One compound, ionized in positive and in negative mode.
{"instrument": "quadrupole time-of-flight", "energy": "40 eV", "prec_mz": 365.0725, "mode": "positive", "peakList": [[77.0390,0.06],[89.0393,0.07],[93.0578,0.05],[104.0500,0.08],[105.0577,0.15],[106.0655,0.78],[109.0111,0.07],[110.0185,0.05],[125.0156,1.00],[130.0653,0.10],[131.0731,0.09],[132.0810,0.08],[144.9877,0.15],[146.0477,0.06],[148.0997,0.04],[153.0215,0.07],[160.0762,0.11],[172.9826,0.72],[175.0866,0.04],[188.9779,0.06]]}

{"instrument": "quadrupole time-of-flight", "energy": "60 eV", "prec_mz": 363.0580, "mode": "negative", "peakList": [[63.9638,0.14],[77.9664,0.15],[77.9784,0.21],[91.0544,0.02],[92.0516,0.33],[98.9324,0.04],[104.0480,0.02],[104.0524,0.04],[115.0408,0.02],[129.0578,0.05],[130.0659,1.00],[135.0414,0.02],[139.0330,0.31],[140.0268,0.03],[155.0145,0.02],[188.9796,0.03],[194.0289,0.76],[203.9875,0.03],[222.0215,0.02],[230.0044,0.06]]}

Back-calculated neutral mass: 364.0652 from 365.0725 as [M+H]+, 364.0653 from 363.0580 as [M-H]-.
- Identify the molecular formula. C17H17ClN2O3S
- Formula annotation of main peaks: from the [M+H]+ precursor, 172.9826 C7H6ClOS+, 144.9877 C6H6ClS+, 125.0156 C7H6Cl+, 106.0655 C7H8N+, 105.0577 C7H7N+
- Top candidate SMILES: Cc1cccc(S(=O)(=O)NC2CCN(c3ccccc3)C2=O)c1Cl
